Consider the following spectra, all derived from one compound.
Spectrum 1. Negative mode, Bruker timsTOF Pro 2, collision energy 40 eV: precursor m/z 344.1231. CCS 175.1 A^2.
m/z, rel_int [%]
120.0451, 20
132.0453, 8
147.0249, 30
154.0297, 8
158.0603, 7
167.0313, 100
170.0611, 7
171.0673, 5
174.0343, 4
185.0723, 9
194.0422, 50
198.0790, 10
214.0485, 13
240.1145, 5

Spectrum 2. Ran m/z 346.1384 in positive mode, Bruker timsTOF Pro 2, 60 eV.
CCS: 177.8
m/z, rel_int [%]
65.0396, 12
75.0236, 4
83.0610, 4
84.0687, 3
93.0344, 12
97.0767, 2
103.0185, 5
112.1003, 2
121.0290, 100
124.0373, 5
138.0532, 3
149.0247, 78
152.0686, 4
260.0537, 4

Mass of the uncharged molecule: 345.1304 from 344.1231 as [M-H]-; 345.1311 from 346.1384 as [M+H]+.
{"formula": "C15H18F3N3O3", "fragments": "from the [M-H]- precursor, 214.0485 C10H7F3NO-; 198.0790 C12H10N2O-; 194.0422 C10H6F2NO-; 185.0723 C11H9N2O-; 120.0451 C7H6NO-", "smiles": "C1CNCCN1C(CNC(=O)c1cccc(C(=O)O)c1)C(F)(F)F", "name": "3-{[3,3,3-trifluoro-2-(piperazin-1-yl)propyl]carbamoyl}benzoic acid"}
